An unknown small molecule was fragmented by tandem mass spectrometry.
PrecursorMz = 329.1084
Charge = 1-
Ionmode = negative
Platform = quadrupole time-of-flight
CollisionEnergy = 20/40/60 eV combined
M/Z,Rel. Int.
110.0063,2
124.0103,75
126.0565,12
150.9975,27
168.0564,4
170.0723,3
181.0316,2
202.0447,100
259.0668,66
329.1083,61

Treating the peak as [M-H]- leaves a neutral of 329.1084 + 1.0073 = 330.1157 Da.
67 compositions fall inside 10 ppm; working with C16H18N4O2S (+1.9 ppm; RDBE 10).
Subformula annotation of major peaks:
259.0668 C12H11N4OS-, loss of C4H6O
202.0447 C10H8N3S-, loss of C6H9NO2
150.9975 C6H3N2OS-, loss of C10H14N2O
126.0565 C6H8NO2-, loss of C10H9N3S
124.0103 C5H4N2S-, loss of C11H13N2O2
Formula C16H18N4O2S - structure CCCC(=O)NCC(=O)Nc1ccnc(Sc2ccccn2)c1.
